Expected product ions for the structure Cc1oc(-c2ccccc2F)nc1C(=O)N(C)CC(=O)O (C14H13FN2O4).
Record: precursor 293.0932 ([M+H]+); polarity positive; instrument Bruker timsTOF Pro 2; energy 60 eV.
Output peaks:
MAJOR (> 30 %) | 107.030 134.041 [C8H5FN+]
MODERATE (5–30 %) | 162.035 [C9H5FNO+]
MINOR (≤ 5 %) | 83.029 114.034
CCS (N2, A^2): 160.1
